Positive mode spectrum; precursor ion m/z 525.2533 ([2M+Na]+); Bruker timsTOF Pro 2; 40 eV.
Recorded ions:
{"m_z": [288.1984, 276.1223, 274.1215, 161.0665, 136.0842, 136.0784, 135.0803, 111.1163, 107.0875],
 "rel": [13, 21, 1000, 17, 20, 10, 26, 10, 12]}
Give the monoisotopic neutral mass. 251.1322
Molecular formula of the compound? C14H18FNO2
Q: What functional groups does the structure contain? amide; methoxy; benzene ring; aryl fluoride
Top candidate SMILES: COc1ccc(C(=O)NC2CCCCC2)cc1F
